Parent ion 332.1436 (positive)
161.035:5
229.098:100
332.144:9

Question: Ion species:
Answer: [M+H]+
Question: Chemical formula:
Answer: C17H21N3O2S
Question: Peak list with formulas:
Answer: 229.098 C13H13N2O2+; 161.035 C8H5N2O2+
Question: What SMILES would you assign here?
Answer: O=C(c1ccc2c(c1)[nH]c(=O)n2C1CCCC1)N1CCSCC1
Question: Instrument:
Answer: Bruker timsTOF Pro 2
Question: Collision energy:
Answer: 20 eV
Question: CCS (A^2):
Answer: 184.6
